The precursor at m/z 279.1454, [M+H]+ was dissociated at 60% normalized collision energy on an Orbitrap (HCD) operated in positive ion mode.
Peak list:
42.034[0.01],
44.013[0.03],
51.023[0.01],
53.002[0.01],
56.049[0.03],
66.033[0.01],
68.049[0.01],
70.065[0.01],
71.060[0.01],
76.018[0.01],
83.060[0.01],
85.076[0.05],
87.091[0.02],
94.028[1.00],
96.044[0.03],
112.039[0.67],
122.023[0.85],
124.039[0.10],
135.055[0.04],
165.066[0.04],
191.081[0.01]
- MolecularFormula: C13H18N4O3
- 2D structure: C(=O)(c1cncc(O)c1)N1CCN(C(=O)NCC)CC1
